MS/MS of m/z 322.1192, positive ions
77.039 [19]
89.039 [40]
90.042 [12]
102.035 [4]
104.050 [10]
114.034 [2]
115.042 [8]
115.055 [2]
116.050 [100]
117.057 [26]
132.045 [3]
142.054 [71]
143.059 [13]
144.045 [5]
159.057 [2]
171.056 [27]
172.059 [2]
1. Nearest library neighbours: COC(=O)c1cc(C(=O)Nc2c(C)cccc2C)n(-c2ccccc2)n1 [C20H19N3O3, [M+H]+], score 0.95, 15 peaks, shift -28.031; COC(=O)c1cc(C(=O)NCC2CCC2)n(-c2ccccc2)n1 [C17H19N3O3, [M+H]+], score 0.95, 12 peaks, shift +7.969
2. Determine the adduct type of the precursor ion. [M+H]+
3. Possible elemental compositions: C18H15N3O3 (+1.8 ppm), C13H21FNO5P (-6.9 ppm), C9H22F2N3O3PS (+9.9 ppm); 52 CHNOPSFCl formulas within 10 ppm
4. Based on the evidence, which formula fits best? C18H15N3O3
5. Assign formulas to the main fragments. 171.056 C10H7N2O+; 142.054 C9H6N2+; 89.039 C7H5+
6. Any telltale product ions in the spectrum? 77.039 = phenyl
7. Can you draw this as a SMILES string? COc1ccccc1NC(=O)c1nn(-c2ccccc2)ccc1=O
8. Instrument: Bruker timsTOF Pro 2
9. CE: 60 eV
10. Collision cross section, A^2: 173.1
